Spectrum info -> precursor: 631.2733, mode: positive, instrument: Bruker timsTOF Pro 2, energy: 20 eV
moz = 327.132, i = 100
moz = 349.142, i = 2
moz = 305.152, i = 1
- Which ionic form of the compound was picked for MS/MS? [2M+Na]+
- What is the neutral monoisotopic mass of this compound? 304.1423
- Best-fit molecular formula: C16H20N2O4
